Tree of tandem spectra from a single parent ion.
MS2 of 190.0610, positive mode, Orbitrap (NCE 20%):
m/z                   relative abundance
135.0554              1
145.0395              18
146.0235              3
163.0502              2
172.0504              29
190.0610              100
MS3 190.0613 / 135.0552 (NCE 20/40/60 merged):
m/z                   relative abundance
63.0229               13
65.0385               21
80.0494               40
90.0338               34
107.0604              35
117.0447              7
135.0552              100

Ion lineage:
C9H8N3O2+, minus C2HNO gives C7H7N2O+
1. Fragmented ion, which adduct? [M+H]+
2. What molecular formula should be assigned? C9H7N3O2
3. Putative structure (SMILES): O=C(O)c1ccccc1-n1cncn1
